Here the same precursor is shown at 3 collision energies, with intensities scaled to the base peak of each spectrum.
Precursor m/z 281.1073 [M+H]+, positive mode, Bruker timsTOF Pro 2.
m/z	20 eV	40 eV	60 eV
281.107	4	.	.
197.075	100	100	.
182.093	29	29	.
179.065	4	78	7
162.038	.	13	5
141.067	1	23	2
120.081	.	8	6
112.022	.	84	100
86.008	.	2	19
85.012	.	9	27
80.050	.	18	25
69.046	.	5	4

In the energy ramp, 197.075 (C9H13N2OS+) starts as the base peak and 112.022 (C5H6NS+) ends as it.
State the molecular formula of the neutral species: C12H16N4O2S. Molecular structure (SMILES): C1C(O)CN(CCc2ccns2)C1c1nc(C)no1.
